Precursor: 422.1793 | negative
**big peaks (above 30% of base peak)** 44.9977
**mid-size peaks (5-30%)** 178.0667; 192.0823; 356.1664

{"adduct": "[M+HCOO]-", "candidate_formulas": "C21H25F2NO3 (+2.2 ppm), C13H24FN7O5 (-3.2 ppm), C17H24FN7S (+3.5 ppm); 31 CHNOPSFCl formulas within 5 ppm", "formula": "C21H25F2NO3", "precursor_ion": "C22H26F2NO5-", "groups": "amide; alcohol; benzene ring; aryl fluoride", "smiles": "CC(C)Oc1ccc(C(O)CNC(=O)CC(C)c2ccc(F)cc2F)cc1", "instrument": "Orbitrap ID-X", "collision_energy": "NCE 20%"}
